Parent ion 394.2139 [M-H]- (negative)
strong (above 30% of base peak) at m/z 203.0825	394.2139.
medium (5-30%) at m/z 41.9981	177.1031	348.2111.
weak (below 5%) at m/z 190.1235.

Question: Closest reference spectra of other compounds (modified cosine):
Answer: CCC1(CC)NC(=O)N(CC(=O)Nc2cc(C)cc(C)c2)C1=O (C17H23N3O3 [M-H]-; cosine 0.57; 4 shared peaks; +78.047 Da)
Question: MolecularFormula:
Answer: C23H29N3O3
Question: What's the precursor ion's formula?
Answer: C23H28N3O3-
Question: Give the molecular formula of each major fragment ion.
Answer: 203.0825 C11H11N2O2-, 177.1031 C10H13N2O-, 41.9981 CNO-
Question: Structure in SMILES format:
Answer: c1cccc(CNC(=O)C(C)NC(=O)C(c2ccccc2)N2CCC(O)CC2)c1
Question: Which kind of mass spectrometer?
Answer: Orbitrap ID-X
Question: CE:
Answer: stepped or merged NCE 20/30/60
